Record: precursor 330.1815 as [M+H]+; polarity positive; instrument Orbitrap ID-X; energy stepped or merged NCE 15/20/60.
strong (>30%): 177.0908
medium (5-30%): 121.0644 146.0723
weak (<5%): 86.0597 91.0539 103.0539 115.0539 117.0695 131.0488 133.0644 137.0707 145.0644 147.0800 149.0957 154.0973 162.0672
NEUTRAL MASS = 329.1739
FORMULA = C18H23N3O3
SMILES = COc1cc2c(cc1OC)C(NC(=O)CCCn1cccn1)CC2
NAME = N-(5,6-dimethoxy-2,3-dihydro-1H-inden-1-yl)-4-(1H-pyrazol-1-yl)butanamide
